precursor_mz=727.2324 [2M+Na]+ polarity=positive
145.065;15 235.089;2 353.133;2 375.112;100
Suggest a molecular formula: C20H17FN2O3. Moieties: amide; lactam; benzene ring; furan; aryl fluoride. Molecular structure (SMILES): CC(NC(=O)C1CC(=O)Nc2cc(F)ccc21)c1cc2ccccc2o1. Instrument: Bruker timsTOF Pro 2. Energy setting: 40 eV. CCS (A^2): 251.8.
